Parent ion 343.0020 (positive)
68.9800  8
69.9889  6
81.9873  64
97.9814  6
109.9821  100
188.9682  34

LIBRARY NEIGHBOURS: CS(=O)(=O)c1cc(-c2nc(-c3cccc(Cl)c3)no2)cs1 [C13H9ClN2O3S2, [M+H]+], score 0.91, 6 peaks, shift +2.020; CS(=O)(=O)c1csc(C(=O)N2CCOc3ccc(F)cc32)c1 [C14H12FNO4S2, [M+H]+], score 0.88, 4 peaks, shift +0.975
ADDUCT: [M+H]+
CANDIDATE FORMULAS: C13H8F2N2O3S2 (+0.8 ppm), C9H11ClF4O5S (-1.3 ppm), C18H11ClOS2 (+2.2 ppm), C14H11ClO6S (-5.2 ppm), C7H9Cl2FN8OS (-9.9 ppm); 134 CHNOPSFCl formulas within 10 ppm
FORMULA: C13H8F2N2O3S2
FRAGMENTS: 81.9873 C4H2S+
SMILES: CS(=O)(=O)c1cc(-c2nc(-c3cc(F)cc(F)c3)no2)cs1
INSTRUMENT: Bruker timsTOF Pro 2
COLLISION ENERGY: 60 eV
CCS: 177.8
